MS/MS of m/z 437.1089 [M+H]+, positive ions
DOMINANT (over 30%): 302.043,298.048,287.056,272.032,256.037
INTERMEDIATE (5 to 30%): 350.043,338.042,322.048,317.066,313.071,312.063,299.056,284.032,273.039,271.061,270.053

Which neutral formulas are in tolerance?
C20H22FN2O4PS (-1.3 ppm), C20H20O11 (+2.4 ppm), C14H22ClN6O6P (-2.5 ppm), C10H18F6N4O8 (-2.9 ppm), C20H19F3N4S2 (+3.0 ppm); 154 CHNOPSFCl formulas within 5 ppm
Formula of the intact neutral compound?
C20H20O11
How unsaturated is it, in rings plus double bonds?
11
Record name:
Irisxanthone
Any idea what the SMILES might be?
COc1c(O)ccc2c(=O)c3c(O)c(C4OC(CO)C(O)C(O)C4O)c(O)cc3oc12
Instrument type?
Orbitrap ID-X
Which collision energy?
NCE 60
